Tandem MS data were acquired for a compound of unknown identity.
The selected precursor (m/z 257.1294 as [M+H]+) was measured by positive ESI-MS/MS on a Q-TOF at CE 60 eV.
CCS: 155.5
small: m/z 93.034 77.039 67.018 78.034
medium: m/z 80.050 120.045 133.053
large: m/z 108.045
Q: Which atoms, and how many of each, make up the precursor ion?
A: C15H17N2O2+
Q: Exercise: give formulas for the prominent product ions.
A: 133.053 C8H7NO+; 120.045 C7H6NO+; 108.045 C6H6NO+; 93.034 C6H5O+; 80.050 C5H6N+; 77.039 C6H5+
Q: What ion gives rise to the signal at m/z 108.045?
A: C6H6NO+
Q: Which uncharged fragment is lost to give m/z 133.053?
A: C7H10NO
Q: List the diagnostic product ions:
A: 77.039 = phenyl
Q: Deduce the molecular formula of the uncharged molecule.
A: C15H16N2O2
Q: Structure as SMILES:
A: CC1CN(C(=O)c2ccn(C)c2)c2ccccc2O1
